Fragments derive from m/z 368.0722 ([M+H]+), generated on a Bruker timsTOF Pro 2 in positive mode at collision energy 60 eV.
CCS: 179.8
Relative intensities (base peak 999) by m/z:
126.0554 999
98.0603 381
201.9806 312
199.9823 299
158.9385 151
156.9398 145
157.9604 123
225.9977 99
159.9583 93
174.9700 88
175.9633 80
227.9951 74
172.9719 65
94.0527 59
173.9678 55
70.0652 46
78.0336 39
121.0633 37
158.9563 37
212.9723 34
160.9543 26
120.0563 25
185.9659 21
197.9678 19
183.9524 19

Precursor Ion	C14H19BrN5O2+
Formula	C14H18BrN5O2
Smiles	O=C1CCC(=O)N1CCN1CCN(c2ncc(Br)cn2)CC1
